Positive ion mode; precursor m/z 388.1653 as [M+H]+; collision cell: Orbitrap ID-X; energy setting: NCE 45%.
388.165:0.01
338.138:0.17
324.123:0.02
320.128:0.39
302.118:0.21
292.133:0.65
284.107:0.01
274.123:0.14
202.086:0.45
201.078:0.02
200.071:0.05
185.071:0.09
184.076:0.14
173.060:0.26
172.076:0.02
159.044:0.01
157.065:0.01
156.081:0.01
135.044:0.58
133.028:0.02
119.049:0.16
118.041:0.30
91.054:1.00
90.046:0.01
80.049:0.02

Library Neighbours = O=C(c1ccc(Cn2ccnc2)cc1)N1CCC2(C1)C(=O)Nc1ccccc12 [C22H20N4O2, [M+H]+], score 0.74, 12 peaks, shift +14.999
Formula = C23H21N3O3
Diagnostic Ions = 91.054 = benzyl/tropylium
Rdbe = 15
Groups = lactone, amide, benzene ring, piperidine, imidazole
Smiles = c1(Cn2ccnc2)ccc(C(=O)N2CCCC3(C2)OC(=O)c2ccccc23)cc1
